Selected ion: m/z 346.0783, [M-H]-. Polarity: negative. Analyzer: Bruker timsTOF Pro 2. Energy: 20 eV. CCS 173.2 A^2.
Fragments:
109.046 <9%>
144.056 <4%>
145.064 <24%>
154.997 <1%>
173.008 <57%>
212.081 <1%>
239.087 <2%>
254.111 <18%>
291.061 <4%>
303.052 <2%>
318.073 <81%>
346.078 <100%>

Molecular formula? C15H14FN5O2S. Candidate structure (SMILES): Cc1ccc(-n2cnnn2)cc1NS(=O)(=O)c1cccc(F)c1C.
